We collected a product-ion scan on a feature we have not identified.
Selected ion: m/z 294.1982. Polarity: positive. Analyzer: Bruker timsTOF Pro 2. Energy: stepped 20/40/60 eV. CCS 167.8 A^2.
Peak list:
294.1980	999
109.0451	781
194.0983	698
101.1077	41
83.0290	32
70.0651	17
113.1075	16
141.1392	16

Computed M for [M+H]+: 294.1982 - 1.0073 = 293.1909
10 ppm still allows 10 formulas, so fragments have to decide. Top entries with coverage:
C16H24FN3O +2.0 ppm, 100%
C19H23N3 +5.9 ppm, 49%
C9H21F2N9 +7.2 ppm, 51%
C11H27N5O2S +8.1 ppm, 100%
Fragment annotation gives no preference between C16H24FN3O and C11H27N5O2S; C16H24FN3O is the formula (+2.0 ppm, RDBE 6).
Here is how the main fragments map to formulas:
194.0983 C11H13FNO+, loss of C5H12N2
109.0451 C7H6F+, loss of C9H19N3O; fluorobenzyl
101.1077 C5H13N2+, loss of C11H12FNO
Which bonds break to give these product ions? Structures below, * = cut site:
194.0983 *CCCNC(=O)Cc1cccc(F)c1
109.0451 *Cc1cccc(F)c1
101.1077 *N1CCN(C)CC1
Hence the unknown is CN1CCN(CCCNC(=O)Cc2cccc(F)c2)CC1, corresponding to C16H24FN3O.
